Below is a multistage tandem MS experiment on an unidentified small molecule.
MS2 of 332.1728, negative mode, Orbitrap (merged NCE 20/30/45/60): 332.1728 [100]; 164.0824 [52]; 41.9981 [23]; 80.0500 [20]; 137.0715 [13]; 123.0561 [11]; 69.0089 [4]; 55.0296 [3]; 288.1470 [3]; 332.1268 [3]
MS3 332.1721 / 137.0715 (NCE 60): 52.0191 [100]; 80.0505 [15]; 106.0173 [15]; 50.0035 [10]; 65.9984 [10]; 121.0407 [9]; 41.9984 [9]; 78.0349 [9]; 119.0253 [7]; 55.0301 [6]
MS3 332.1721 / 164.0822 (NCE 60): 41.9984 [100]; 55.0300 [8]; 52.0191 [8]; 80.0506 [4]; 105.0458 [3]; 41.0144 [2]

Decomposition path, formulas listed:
C16H22N5O3-, minus C9H13N3O2 gives C7H9N2O-
C16H22N5O3-, minus C8H12N2O2 gives C8H10N3O-
Q: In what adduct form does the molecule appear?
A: [M-H]-
Q: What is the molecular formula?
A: C16H23N5O3
Q: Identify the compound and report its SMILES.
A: CC1=NNC(=O)C1CCNC(=O)c1nn(C)c2c1CC(C)OC2C
